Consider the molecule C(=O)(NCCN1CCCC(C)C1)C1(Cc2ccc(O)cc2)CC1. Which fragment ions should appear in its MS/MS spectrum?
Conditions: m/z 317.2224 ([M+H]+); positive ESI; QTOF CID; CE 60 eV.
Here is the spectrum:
77.039:13[C6H5+] 79.054:6[C6H7+] 80.050:3[C5H6N+] 81.033:4[C5H5O+] 81.057:3[C5H7N+] 91.055:14[C7H7+] 105.070:3[C8H9+] 107.050:100[C7H7O+] 111.068:10[C6H9NO+] 119.087:7[C9H11+] 124.076:8[C7H10NO+] 128.062:4[C10H8+] 129.070:5[C10H9+] 131.050:4[C9H7O+] 132.044:4[C8H6NO+] 132.058:9[C9H8O+] 147.081:11[C10H11O+] 159.069:4[C10H9NO+] 174.092:6[C11H12NO+]
